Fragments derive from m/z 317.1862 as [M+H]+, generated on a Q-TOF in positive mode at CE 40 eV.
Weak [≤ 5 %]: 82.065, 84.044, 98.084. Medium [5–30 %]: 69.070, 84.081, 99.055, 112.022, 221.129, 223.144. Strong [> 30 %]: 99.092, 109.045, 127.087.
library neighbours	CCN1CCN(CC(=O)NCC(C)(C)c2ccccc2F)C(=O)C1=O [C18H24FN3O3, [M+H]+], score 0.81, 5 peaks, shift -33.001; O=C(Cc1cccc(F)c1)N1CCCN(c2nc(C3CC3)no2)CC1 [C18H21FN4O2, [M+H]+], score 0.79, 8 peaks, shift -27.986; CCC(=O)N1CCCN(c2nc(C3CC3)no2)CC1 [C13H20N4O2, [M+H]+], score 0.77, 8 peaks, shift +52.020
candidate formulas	C18H24N2O3 (+0.7 ppm), C11H24N8OS (-1.4 ppm), C8H25FN8O2S (-5.1 ppm), C16H23F3N2O (+8.5 ppm), C14H20N8O (+9.2 ppm); 25 CHNOPSFCl formulas within 10 ppm
formula	C18H24N2O3
smiles	O=C(CCC1CC1)N1CCCN(C(=O)Oc2ccccc2)CC1
